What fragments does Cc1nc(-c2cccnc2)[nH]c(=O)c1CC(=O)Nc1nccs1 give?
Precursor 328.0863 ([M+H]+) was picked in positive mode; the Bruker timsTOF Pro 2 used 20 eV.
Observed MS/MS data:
{101.017, 22};{200.082, 49};{228.077, 100};{328.086, 9}
Ion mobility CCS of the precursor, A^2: 177.2
